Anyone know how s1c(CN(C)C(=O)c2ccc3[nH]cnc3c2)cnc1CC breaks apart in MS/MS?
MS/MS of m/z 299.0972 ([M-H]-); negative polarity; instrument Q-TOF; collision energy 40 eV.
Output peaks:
172.052 100 C9H6N3O-
116.037 92 C7H4N2-
117.045 28 C7H5N2-
174.066 13 C9H8N3O-
115.030 6 C7H3N2-
185.059 5
145.032 4
